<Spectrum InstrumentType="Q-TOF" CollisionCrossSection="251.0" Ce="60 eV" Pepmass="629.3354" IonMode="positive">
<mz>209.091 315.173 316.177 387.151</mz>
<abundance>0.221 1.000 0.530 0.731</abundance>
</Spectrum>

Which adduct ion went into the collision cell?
[2M+H]+
Formula:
C18H22N2O3
Which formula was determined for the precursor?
C36H45N4O6+
Output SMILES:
O=C(c1cc(OC)no1)N1CCC(c2cc(C)ccc2C)CC1
